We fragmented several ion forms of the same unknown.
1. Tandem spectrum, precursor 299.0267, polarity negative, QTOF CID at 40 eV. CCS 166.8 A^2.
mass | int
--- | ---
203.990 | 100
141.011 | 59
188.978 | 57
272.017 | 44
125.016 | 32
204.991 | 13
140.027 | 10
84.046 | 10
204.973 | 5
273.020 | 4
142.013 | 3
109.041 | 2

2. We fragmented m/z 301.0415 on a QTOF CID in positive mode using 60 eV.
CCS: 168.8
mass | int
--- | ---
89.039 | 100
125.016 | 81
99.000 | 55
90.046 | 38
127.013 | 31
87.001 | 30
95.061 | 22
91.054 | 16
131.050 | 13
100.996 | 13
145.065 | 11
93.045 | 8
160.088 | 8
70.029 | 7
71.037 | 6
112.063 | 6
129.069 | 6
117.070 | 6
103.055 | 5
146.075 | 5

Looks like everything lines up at 300.0340 from 299.0267 as [M-H]-, 300.0342 from 301.0415 as [M+H]+ neutral.
Q: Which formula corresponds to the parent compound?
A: C12H13ClN2O3S
Q: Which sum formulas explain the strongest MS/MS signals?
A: from the [M-H]- precursor, 203.990 C7H7ClNO2S-; 188.978 C7H6ClO2S-; 125.016 C7H6Cl-; 84.046 C4H6NO-
Q: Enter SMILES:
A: Cc1ccc(S(=O)(=O)Nc2onc(C)c2C)cc1Cl
